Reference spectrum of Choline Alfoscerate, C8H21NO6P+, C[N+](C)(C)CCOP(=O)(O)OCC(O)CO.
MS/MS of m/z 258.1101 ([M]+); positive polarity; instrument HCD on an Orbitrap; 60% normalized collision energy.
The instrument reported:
+++ (> 30 %) | 45.033 [C2H5O+] / 60.080 [C3H10N+] / 71.073 [C4H9N+] / 86.096 [C5H12N+] / 98.984 [H4O4P+] / 104.107 [C5H14NO+] / 124.999 [C2H6O4P+]
++ (5–30 %) | 44.049 [C2H6N+] / 58.065 [C3H8N+] / 184.073 [C5H15NO4P+]
+ (≤ 5 %) | 42.034 [C2H4N+] / 56.049 [C3H6N+] / 57.033 [C3H5O+] / 116.994
